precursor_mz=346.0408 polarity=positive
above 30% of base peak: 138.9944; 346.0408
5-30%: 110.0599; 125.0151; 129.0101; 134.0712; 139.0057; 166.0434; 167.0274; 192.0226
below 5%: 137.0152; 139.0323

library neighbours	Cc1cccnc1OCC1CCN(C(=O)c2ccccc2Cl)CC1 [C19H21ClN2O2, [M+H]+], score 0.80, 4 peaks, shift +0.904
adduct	[M+H]+
candidate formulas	C15H14Cl2FNO3 (+0.1 ppm), C12H2F3N9O (+0.2 ppm), C16H12ClN3O2S (-1.0 ppm), C14H6ClF2N7 (-1.7 ppm), C9H15Cl2FN5O2P (+3.1 ppm); 56 CHNOPSFCl formulas within 5 ppm
formula	C16H12ClN3O2S
fragments	192.0226 C8H6N3OS+, 166.0434 C7H8N3S+, 138.9944 C7H4ClO+, 134.0712 C7H8N3+, 125.0151 C7H6Cl+
diagnostic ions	125.0151 = chlorobenzyl
groups	ketone, thioether, benzene ring, pyridine, aryl chloride
smiles	Cc1ccn2c(=O)nc(SCC(=O)c3ccc(Cl)cc3)nc2c1
instrument	Orbitrap ID-X
collision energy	stepped or merged NCE 20/30/60
